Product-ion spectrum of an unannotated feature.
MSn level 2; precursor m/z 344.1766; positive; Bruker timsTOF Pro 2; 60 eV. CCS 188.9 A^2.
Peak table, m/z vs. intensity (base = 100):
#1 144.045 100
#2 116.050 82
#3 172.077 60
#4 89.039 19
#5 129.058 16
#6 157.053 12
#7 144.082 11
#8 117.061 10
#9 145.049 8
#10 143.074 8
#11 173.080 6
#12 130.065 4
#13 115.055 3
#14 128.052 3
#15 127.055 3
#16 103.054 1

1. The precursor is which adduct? [M+H]+
2. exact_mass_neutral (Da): 343.1685
3. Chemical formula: C22H21N3O
4. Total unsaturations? 14
5. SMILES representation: CCn1cc(C(=O)N(Cc2ccc(C#N)cc2)C2CC2)c2ccccc21
